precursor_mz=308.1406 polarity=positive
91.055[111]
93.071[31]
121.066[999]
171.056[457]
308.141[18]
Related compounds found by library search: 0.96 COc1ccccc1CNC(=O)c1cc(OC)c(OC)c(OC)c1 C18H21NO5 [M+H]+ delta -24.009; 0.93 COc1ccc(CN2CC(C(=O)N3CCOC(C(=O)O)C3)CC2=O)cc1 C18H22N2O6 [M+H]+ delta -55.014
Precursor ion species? [M+H]+
Exact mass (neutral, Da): 307.1321
Candidate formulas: C17H22ClNO2 (-1.9 ppm), C18H17N3O2 (+4.1 ppm), C13H17F4N3O (+8.3 ppm), C8H21N9S2 (-9.1 ppm); 31 CHNOPSFCl formulas within 10 ppm
Give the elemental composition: C18H17N3O2
Assign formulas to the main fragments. 171.056 C10H7N2O+, 121.066 C8H9O+, 93.071 C7H9+, 91.055 C7H7+
Identify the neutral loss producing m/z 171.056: C8H11NO
Assigned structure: COc1ccccc1CNC(=O)c1ccc(-n2cccn2)cc1
Assigned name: N-[(2-methoxyphenyl)methyl]-4-(1H-pyrazol-1-yl)benzamide
MS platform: Bruker timsTOF Pro 2
Which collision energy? 20 eV
Collision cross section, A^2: 242.1
